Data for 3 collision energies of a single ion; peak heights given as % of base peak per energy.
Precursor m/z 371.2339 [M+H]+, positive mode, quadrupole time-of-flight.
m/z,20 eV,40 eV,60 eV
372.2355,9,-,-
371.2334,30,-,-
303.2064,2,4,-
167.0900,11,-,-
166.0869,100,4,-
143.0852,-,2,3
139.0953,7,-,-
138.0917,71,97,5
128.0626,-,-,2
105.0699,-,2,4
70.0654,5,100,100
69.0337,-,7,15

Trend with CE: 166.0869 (C9H12NO2+) dominant early, 70.0654 (C4H8N+) dominant late.
{"fragments": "166.0869 C9H12NO2+; 138.0917 C8H12NO+; 70.0654 C4H8N+; 69.0337 C4H5O+", "formula": "C22H30N2O3", "smiles": "C1CCC(C(=O)NCC2(c3ccccc3C)CCOCC2)N1C(=O)C1CC1"}
